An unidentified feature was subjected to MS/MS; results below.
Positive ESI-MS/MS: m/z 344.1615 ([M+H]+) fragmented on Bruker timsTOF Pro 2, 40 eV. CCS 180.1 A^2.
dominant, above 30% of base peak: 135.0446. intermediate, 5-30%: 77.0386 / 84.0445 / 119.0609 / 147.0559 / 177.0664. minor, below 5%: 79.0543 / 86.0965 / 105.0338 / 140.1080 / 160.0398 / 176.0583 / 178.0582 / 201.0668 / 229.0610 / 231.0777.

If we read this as [M+H]+, the neutral should be 344.1615 - 1.0073 = 343.1542 Da.
With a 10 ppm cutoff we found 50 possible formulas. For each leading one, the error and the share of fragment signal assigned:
C18H21N3O4 +3.0 ppm, 98%
C13H22ClN7O2 +5.5 ppm, 94%
C12H22N7O3P +6.0 ppm, 94%
C11H18FN9O3 +7.5 ppm, 96%
C18H21N3O4 explains the most fragment signal, so it is taken as the formula (+3.0 ppm, 10 rings plus double bonds).
Going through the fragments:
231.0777 C12H11N2O3+, loss of C6H11NO
229.0610 C12H9N2O3+, loss of C6H13NO
201.0668 C11H9N2O2+, loss of C7H13NO2
177.0664 C9H9N2O2+, loss of C9H13NO2
147.0559 C8H7N2O+, loss of C10H15NO3
135.0446 C8H7O2+, loss of C10H15N3O2; methylenedioxybenzyl or methoxybenzoyl
86.0965 C5H12N+, loss of C13H10N2O4
84.0445 C4H6NO+, loss of C14H16N2O3
77.0386 C6H5+, loss of C12H17N3O4; phenyl
Portions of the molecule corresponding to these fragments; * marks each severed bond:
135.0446 *Cc1ccc2c(c1)OCO2
86.0965 *CN(*)CC(C)C
84.0445 *C1CC(=O)N(*)C1
All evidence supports C18H21N3O4 with the connectivity C1Oc2ccc(Cc3noc(C4CC(=O)N(CC(C)C)C4)n3)cc2O1.
